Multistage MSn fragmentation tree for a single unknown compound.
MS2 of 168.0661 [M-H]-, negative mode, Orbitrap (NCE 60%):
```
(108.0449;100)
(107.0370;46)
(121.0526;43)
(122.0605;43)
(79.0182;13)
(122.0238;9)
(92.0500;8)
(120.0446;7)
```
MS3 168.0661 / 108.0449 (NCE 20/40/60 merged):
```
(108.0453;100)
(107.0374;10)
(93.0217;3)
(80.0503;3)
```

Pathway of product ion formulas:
C8H10NO3-, minus C2H4O2 gives C6H6NO-
1. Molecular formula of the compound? C8H11NO3
2. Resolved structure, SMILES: c1nc(C)c(O)c(CO)c1CO
3. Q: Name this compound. pyridoxine
